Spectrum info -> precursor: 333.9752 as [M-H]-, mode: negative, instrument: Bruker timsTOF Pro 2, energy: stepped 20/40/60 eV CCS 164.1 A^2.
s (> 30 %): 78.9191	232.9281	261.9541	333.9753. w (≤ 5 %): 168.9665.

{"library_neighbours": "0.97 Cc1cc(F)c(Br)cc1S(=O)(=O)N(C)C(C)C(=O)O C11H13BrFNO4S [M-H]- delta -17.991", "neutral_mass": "334.9827", "formula": "C11H14BrNO4S", "fragments": "261.9541 C8H9BrNO2S-; 232.9281 C7H6BrO2S-; 168.9665 C7H6Br-; 78.9191 Br-", "smiles": "O=S(=O)(c1cc(C)cc(Br)c1)N(C)C(C)C(=O)O"}
